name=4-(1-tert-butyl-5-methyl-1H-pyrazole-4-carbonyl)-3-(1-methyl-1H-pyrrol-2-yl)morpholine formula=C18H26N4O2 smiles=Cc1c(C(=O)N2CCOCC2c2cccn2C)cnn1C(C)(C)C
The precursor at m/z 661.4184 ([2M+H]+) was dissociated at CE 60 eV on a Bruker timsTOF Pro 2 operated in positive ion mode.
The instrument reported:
{"m_z": [187.121, 152.082, 152.071, 140.106, 109.039], "i": [40, 64, 30, 40, 100]}
